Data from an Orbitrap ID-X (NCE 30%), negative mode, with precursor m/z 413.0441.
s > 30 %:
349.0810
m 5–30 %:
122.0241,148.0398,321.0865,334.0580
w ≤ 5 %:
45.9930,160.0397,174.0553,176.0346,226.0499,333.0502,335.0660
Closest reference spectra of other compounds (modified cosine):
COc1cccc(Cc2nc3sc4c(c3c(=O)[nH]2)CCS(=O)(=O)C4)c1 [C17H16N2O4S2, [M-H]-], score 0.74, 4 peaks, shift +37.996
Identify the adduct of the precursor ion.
[M-H]-
Assigned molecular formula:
C19H14N2O7S
Label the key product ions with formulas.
349.0810 C19H13N2O5-; 334.0580 C18H10N2O5-; 333.0502 C18H9N2O5-; 321.0865 C18H13N2O4-; 176.0346 C9H6NO3-; 148.0398 C8H6NO2-; 122.0241 C6H4NO2-; 45.9930 NO2-
Which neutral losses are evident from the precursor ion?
O2S (sulfur dioxide) to 349.0810
Which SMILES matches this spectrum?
O=C1C(=Cc2ccc([N+](=O)[O-])cc2)CS(=O)(=O)CC1=Cc1ccc([N+](=O)[O-])cc1
